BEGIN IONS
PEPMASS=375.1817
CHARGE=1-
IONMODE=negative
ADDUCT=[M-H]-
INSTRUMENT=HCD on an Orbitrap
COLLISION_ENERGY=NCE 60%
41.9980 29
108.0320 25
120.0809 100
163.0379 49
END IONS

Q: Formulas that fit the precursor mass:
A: C16H31F3O4S (-1.4 ppm), C18H29FO7 (-2.0 ppm), C22H24N4O2 (-2.5 ppm); 35 CHNOPSFCl formulas within 5 ppm
Q: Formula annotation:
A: C22H24N4O2
Q: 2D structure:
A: Cc1cccc(C)c1NC(=O)CNC(=O)c1cnn(Cc2ccccc2)c1C
